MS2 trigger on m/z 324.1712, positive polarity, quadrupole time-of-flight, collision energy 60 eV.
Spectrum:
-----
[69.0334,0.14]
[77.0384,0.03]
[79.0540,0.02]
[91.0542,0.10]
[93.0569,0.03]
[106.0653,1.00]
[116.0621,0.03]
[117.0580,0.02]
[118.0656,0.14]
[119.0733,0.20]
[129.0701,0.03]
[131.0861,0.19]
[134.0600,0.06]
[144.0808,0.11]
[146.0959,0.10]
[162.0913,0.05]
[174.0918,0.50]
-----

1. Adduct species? [M+H]+
2. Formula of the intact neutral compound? C19H21N3O2
3. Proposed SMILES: O=C(CCc1cccnc1)NCc1ccc(N2CCCC2=O)cc1
